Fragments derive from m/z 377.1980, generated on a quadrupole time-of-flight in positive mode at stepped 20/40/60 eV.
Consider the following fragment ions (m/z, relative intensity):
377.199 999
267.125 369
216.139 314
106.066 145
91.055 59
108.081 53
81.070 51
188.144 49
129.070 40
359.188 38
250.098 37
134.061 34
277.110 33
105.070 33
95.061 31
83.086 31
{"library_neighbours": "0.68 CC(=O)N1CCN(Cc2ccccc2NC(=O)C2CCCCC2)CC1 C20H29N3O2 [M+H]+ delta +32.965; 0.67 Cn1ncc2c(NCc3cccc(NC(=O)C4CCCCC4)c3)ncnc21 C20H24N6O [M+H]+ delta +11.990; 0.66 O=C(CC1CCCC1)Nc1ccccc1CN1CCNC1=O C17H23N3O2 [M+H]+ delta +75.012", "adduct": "[M+H]+", "formula": "C22H24N4O2", "smiles": "c1ccc(CNc2cc(=O)n3ccccc3n2)cc1NC(=O)C1CCCCC1", "name": "N-{3-[({4-oxo-4H-pyrido[1,2-a]pyrimidin-2-yl}amino)methyl]phenyl}cyclohexanecarboxamide"}
